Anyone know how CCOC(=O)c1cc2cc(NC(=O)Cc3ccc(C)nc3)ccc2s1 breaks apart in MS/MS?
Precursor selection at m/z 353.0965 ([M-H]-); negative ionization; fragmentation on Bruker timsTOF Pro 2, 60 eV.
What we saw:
80.0503	5	C5H6N-
106.0663	77	C7H8N-
107.0639	2
132.0457	26	C8H6NO-
147.0149	100	C8H5NS-
174.0023	51	C9H4NOS-
